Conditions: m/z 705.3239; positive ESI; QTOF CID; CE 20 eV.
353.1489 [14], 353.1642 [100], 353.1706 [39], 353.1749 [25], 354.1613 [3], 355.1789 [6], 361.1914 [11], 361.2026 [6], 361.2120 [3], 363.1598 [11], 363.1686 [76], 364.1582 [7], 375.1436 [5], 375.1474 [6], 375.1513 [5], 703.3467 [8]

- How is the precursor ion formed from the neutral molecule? [2M+H]+
- Which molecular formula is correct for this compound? C21H21FN2O2
- RDBE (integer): 12
